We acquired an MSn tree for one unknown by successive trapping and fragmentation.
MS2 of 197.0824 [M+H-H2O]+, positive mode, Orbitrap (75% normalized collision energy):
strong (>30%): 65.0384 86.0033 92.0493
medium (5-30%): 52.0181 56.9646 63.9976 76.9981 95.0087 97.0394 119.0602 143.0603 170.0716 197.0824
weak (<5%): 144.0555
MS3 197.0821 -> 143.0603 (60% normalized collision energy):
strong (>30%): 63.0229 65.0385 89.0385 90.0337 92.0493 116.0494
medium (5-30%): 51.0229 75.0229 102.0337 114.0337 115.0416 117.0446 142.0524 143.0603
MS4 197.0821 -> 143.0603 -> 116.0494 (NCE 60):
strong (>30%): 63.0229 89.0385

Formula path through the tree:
C11H9N4+ -(C2H2N2)-> C9H7N2+ -(CHN)-> C8H6N+
FORMULA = C11H10N4O
CLASS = Benzenoids > Benzene and substituted derivatives > Anilides
NAME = BG45
SMILES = N(C(=O)c1cnccn1)c1ccccc1N
